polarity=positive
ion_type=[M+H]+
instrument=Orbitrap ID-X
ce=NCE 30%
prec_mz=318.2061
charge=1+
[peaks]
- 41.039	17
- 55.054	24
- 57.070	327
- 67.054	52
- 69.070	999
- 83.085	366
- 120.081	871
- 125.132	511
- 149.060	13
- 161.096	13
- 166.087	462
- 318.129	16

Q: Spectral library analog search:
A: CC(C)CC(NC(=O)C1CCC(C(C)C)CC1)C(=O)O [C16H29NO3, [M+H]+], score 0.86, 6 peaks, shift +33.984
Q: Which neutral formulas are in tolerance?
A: C19H27NO3 (-0.9 ppm), C13H28N5O2P (+2.4 ppm), C14H27F4NO2 (+3.3 ppm); 9 CHNOPSFCl formulas within 5 ppm
Q: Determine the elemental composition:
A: C19H27NO3
Q: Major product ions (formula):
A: 166.087 C9H12NO2+, 125.132 C9H17+, 120.081 C8H10N+, 83.085 C6H11+, 69.070 C5H9+
Q: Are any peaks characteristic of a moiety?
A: 120.081 = phenylalanine immonium; 57.070 = butyl cation
Q: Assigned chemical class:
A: Carboxylic acids and derivatives / Amino acids, peptides, and analogues
Q: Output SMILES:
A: CC(C)C1CCC(C(=O)NC(Cc2ccccc2)C(=O)O)CC1
Q: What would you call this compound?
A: nateglinide
